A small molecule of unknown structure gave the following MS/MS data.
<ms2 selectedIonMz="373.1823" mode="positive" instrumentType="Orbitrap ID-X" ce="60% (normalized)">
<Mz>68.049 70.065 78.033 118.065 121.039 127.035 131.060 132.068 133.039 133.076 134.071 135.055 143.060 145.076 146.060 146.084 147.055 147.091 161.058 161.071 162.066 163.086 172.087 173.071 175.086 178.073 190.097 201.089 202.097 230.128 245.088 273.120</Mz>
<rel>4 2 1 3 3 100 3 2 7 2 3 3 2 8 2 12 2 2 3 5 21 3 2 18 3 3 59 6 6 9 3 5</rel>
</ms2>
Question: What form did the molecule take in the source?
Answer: [M+H]+
Question: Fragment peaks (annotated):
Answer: 190.097 C10H12N3O+; 162.066 C8H8N3O+; 127.035 C7H5F2+
Question: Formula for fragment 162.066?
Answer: C8H8N3O+
Question: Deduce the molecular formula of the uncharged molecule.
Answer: C20H22F2N4O
Question: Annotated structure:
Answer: O=C(NC1CC1)c1ccc(N2CCC(NCc3ccc(F)c(F)c3)C2)nc1
Question: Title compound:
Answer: N-CYCLOPROPYL-6-(3-{[(3,4-DIFLUOROPHENYL)METHYL]AMINO}PYRROLIDIN-1-YL)PYRIDINE-3-CARBOXAMIDE
